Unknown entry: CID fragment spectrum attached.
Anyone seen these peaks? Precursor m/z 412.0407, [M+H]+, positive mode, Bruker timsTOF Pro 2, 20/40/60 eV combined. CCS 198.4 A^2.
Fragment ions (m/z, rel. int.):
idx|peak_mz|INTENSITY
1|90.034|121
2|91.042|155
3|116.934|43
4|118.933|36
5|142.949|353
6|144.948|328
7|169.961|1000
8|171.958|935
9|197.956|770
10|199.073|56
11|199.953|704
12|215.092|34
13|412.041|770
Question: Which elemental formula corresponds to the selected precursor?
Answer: C18H15BrN5O2+
Question: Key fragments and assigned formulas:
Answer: 215.092 C11H11N4O+; 169.961 C6H5BrN+; 91.042 C6H5N+; 90.034 C6H4N+
Question: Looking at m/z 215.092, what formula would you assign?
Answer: C11H11N4O+
Question: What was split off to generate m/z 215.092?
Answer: C7H4BrNO
Question: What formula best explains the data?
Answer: C18H14BrN5O2
Question: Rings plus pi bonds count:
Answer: 14
Question: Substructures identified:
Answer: benzene ring; pyridine; imidazole; aryl bromide
Question: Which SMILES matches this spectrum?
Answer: Cc1c(Br)cncc1-c1nc(-c2cccc(-n3c(C)c[nH]c3=O)c2)no1
